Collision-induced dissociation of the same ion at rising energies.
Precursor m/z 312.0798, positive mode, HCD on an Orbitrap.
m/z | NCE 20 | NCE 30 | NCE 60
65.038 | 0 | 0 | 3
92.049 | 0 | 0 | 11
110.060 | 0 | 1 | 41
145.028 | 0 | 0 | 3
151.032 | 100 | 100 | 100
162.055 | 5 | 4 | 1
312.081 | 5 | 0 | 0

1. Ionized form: [M+H]+
2. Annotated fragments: 151.032 C7H7N2S+, 92.049 C6H6N+
3. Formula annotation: C16H13N3O2S
4. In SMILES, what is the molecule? Cc1cccc(NC(=S)NC(=O)c2cc3ccccc3o2)n1
